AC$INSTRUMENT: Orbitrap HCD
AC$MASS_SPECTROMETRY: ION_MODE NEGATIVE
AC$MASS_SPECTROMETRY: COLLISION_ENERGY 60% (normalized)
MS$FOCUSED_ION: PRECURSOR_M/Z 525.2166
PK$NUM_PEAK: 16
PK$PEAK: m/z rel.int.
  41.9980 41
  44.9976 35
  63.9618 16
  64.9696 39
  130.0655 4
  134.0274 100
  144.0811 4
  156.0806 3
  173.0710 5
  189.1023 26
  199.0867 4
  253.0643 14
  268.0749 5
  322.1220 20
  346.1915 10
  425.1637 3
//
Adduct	[M+HCOO]-
Neutral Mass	480.2195
Precursor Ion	C27H33N4O5S-
Fragments	322.1220 C15H20N3O3S-; 189.1023 C11H13N2O-; 134.0274 C4H8NO2S-; 64.9696 HO2S-; 41.9980 CNO-
Diagnostic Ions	41.9980 = cyanate
Formula	C26H32N4O3S
Rdbe	13
Groups	amide, aniline nitrogen, sulfonamide, benzene ring, indole, pyrrolidine
Smiles	Cc1ccc2[nH]cc(CCNC(=O)c3ccc(N4CCCC4)c(S(=O)(=O)N4CCCC4)c3)c2c1
Name	N-[2-(5-METHYL-1H-INDOL-3-YL)ETHYL]-4-(PYRROLIDIN-1-YL)-3-(PYRROLIDINE-1-SULFONYL)BENZAMIDE
